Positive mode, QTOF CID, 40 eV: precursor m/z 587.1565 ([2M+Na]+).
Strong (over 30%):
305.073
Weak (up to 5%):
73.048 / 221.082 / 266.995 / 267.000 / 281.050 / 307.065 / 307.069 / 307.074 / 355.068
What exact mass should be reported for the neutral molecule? 282.0838
What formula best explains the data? C13H15FN2O2S
Assigned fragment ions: 305.073 C13H15FN2NaO2S+
